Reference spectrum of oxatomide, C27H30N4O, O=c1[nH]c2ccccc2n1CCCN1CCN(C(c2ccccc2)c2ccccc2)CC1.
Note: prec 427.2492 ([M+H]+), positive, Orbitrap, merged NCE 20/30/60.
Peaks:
152.062|10; 165.070|12 <C13H9+>; 166.078|4 <C13H10+>; 167.086|100 <C13H11+>; 259.156|3 <C14H19N4O+>; 427.252|3 <C27H31N4O+>
